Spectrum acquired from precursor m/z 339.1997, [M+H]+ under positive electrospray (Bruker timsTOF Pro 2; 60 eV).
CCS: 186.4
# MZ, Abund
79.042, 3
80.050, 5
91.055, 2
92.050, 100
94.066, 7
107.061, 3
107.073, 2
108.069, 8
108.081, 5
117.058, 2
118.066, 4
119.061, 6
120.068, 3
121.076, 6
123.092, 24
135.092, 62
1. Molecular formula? C17H24F2N4O
2. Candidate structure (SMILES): C1CC2(CCC1NC(=O)NCc1cccnc1N(C)C)CC2(F)F
